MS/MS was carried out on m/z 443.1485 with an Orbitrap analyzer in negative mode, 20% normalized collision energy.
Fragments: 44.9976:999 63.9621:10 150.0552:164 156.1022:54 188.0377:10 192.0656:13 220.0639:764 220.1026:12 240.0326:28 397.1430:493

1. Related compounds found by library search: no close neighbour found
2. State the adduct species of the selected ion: [M+HCOO]-
3. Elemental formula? C18H26N2O6S
4. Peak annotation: 397.1430 C18H25N2O6S-, 220.0639 C8H14NO4S-, 156.1022 C8H14NO2-, 150.0552 C8H8NO2-, 44.9976 CHO2-
5. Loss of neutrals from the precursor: CH2O2 (formic acid from the adduct) to 397.1430
6. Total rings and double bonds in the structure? 7
7. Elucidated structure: c1cc(OC)ccc1C(=O)NCCS(=O)(=O)N1CCC(C(=O)OCC)CC1
